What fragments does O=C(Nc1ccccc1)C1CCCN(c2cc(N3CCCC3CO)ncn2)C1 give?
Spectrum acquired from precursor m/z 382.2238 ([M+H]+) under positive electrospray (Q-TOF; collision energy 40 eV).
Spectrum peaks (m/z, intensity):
289.1663 100
382.2248 48
261.1715 47
364.2126 19
271.1551 15
221.1396 6
233.1395 5
207.1248 4
243.1606 3
196.1082 2
217.1079 2
151.0869 2
Collision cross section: 192.6
